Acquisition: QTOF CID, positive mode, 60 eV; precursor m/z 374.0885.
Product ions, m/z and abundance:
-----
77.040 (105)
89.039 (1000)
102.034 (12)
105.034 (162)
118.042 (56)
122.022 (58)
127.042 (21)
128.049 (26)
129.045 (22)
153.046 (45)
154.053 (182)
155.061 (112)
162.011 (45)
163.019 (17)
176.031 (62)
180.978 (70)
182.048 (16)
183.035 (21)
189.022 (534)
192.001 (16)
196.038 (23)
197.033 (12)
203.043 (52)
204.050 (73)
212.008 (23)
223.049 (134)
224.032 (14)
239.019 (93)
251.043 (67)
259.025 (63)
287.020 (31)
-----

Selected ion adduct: [M+H]+. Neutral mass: 373.0805. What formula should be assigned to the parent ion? C16H16ClF3N3O2+. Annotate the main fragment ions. 287.020 C12H7ClF3N2O+; 259.025 C11H7ClF3N2+; 251.043 C12H6F3N2O+; 239.019 C11H6ClF2N2+; 223.049 C11H6F3N2+; 180.978 C5HClF3N2+; 155.061 C10H7N2+. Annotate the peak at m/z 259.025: C11H7ClF3N2+. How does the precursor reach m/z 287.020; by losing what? C4H9NO. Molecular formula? C16H15ClF3N3O2. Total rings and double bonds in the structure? 9. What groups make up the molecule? amide; alcohol; benzene ring; pyrazole; trifluoromethyl; aryl chloride. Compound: 4-{[4-chloro-3-(trifluoromethyl)-1H-pyrazol-1-yl]methyl}-N-[1-(hydroxymethyl)cyclopropyl]benzamide. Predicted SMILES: O=C(NC1(CO)CC1)c1ccc(Cn2cc(Cl)c(C(F)(F)F)n2)cc1.
